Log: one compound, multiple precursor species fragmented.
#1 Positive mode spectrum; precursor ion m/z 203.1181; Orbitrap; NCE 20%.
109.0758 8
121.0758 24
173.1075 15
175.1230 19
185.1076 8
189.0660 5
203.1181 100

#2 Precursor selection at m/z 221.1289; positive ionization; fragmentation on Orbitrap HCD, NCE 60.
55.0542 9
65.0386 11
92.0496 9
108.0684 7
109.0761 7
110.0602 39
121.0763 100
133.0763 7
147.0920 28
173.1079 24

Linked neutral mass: 220.1214 from 203.1181 as [M+H-H2O]+; 220.1216 from 221.1289 as [M+H]+
Assigned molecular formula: C12H16N2O2
Main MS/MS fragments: from the [M+H-H2O]+ precursor, 185.1076 C12H13N2+; 175.1230 C11H15N2+; 173.1075 C11H13N2+; 121.0758 C7H9N2+; 109.0758 C6H9N2+
Inferred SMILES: c1nc(N2CCC(C(=O)O)CC2)ccc1C
